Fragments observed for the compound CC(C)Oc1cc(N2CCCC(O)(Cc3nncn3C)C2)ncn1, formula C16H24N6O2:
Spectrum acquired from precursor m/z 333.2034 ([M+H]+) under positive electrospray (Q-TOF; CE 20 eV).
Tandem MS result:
[
> '98.072' '4'
> '190.097' '4'
> '194.093' '9'
> '236.140' '7'
> '273.146' '21'
> '291.157' '100'
> '315.193' '4'
> '333.204' '64'
]
